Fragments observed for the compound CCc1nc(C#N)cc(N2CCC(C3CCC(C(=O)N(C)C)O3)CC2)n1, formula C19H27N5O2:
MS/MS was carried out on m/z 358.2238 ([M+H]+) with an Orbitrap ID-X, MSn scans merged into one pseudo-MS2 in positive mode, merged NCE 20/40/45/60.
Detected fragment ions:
tall (>30%): 358.2236 [C19H28N5O2+] 285.1715 [C16H21N4O+] 257.1762 [C15H21N4+] 161.0822 [C8H9N4+] 105.0447 [C6H5N2+]
medium (5-30%): 132.0557 [C7H6N3+] 104.0243 [C5H2N3+] 79.0291
